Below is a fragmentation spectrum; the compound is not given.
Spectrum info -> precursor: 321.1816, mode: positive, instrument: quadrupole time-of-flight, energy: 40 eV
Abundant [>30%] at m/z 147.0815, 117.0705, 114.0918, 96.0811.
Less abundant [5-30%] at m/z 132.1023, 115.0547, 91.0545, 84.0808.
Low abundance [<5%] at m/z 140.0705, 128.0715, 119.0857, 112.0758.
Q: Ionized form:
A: [M+H]+
Q: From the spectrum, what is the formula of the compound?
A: C17H24N2O4
Q: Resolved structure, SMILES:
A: C(NC(=O)N1CCC(O)C(CO)C1)c1cccc2c1CCOC2
Q: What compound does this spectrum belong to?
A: N-[(3,4-dihydro-1H-2-benzopyran-5-yl)methyl]-4-hydroxy-3-(hydroxymethyl)piperidine-1-carboxamide
